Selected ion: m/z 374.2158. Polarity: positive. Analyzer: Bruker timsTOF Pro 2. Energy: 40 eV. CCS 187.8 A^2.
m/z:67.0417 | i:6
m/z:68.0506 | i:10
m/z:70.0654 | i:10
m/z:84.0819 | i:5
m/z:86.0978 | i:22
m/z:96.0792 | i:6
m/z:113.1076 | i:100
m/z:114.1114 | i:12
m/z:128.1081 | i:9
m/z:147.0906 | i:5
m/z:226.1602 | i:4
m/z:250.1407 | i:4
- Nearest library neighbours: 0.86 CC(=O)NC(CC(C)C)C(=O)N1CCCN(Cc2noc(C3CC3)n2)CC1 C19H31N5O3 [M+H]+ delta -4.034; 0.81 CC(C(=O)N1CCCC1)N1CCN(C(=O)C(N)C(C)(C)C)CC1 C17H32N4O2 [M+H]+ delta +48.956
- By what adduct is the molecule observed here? [M+Na]+
- Give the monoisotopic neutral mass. 351.2270
- Formula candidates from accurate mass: C17H29N5O3 (-1.3 ppm), C14H30FN5O4 (-4.6 ppm), C15H26FN9 (-8.4 ppm), C18H27F2N5 (+8.9 ppm), C17H29F4N3 (-9.1 ppm); 17 CHNOPSFCl formulas within 10 ppm
- Give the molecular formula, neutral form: C17H29N5O3
- List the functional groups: amide; tertiary amine
- Assigned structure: CC(=O)NC(CC(C)C)C(=O)N1CCCN(Cc2noc(C)n2)CC1
- Proposed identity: N-[(2S)-4-methyl-1-{4-[(5-methyl-1,2,4-oxadiazol-3-yl)methyl]-1,4-diazepan-1-yl}-1-oxopentan-2-yl]acetamide
